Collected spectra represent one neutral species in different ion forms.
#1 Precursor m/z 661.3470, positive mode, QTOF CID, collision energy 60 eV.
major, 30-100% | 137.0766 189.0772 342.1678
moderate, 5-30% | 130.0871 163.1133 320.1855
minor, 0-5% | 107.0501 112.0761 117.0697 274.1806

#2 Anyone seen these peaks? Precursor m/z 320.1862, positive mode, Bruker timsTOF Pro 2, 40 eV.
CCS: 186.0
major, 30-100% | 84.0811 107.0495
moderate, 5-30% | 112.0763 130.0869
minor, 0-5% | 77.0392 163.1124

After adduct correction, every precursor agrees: 319.1789 from 661.3470 as [2M+Na]+; 319.1789 from 320.1862 as [M+H]+.
Question: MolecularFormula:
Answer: C18H25NO4
Question: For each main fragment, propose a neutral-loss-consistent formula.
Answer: from the [M+H]+ precursor, 130.0869 C6H12NO2+, 112.0763 C6H10NO+, 107.0495 C7H7O+, 84.0811 C5H10N+, 77.0392 C6H5+
Question: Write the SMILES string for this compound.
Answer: CC(C)COc1ccc(CC(=O)N2CCC(C)(C(=O)O)C2)cc1
